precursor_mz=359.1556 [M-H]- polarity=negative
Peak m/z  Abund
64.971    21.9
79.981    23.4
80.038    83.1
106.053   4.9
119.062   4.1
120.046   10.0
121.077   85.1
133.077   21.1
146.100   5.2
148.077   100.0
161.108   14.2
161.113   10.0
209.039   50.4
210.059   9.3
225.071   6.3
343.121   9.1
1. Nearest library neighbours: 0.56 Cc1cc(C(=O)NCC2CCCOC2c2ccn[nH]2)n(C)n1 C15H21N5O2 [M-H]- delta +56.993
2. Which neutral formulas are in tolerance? C15H22F6N2O (-2.1 ppm), C18H24N4O2S (+2.4 ppm), C13H25ClN8S (+4.8 ppm), C21H26FO2P (-7.1 ppm), C12H29N2O8P (-9.1 ppm); 73 CHNOPSFCl formulas within 10 ppm
3. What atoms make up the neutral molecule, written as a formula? C18H24N4O2S
4. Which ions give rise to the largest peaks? 343.121 C17H19N4O2S-, 210.059 C10H12NO2S-, 133.077 C8H9N2-, 121.077 C7H9N2-, 106.053 C6H6N2-, 80.038 C4H4N2-, 79.981 H2NO2S-, 64.971 HO2S-
5. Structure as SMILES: CN1CCCc2ccc(S(=O)(=O)NCC3CCc4nccn4C3)cc21
6. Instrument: Bruker timsTOF Pro 2
7. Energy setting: 60 eV
8. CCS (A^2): 192.9
